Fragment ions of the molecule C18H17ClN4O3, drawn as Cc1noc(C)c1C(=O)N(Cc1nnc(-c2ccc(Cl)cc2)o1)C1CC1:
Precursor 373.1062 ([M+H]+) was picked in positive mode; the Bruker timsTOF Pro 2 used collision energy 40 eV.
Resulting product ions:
82.0287  880
124.0398  1000
Ion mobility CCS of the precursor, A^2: 190.0
